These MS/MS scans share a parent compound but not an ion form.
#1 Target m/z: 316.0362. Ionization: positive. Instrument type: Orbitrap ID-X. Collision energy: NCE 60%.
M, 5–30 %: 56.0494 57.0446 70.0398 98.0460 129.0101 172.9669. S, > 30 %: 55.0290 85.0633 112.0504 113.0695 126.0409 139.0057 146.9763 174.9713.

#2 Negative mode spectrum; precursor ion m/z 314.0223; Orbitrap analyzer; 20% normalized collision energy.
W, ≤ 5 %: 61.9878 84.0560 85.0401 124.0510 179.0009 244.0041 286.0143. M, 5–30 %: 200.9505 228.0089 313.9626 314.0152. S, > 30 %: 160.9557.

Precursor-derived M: 315.0289 from 316.0362 as [M+H]+, 315.0296 from 314.0223 as [M-H]-.
- Give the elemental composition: C11H11Cl2N5O2
- Canonical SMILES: CCn1nnc(NC(=O)COc2ccc(Cl)cc2Cl)n1
